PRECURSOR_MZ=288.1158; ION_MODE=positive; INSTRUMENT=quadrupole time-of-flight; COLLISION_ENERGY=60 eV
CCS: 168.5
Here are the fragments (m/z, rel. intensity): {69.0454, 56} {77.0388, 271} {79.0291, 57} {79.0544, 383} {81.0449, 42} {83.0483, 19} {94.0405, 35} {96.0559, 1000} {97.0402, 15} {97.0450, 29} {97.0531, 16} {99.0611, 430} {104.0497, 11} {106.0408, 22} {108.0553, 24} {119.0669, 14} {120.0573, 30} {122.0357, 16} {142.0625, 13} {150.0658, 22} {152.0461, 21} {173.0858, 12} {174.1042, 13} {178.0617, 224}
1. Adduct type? [M+H]+
2. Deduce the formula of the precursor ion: C12H16F2N3O3+
3. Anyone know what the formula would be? C12H15F2N3O3
4. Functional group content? carboxylic acid; amide; pyrazole
5. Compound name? 2-[3-(4,4-difluorocyclohexaneamido)-1H-pyrazol-1-yl]acetic acid
6. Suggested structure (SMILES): O=C(O)Cn1ccc(NC(=O)C2CCC(F)(F)CC2)n1
